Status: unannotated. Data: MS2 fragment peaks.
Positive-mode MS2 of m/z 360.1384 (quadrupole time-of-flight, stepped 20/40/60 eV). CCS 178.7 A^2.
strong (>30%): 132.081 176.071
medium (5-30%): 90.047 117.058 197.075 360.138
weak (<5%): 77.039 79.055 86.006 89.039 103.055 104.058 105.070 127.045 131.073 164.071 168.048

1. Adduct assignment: [M+H]+
2. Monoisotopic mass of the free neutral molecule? 359.1304
3. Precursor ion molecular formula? C18H22N3O3S+
4. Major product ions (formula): 197.075 C9H13N2OS+; 176.071 C10H10NO2+; 132.081 C9H10N+; 117.058 C8H7N+; 90.047 C7H6+
5. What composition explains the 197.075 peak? C9H13N2OS+
6. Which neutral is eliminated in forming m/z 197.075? C9H9NO2
7. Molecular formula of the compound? C18H21N3O3S
8. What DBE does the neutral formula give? 10
9. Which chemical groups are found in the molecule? amide, carbamate, benzene ring, thiazole
10. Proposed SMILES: CC(C)(C)c1ncc(C(=O)NCc2ccc(N3CCOC3=O)cc2)s1
11. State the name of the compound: 2-tert-butyl-N-{[4-(2-oxo-1,3-oxazolidin-3-yl)phenyl]methyl}-1,3-thiazole-5-carboxamide
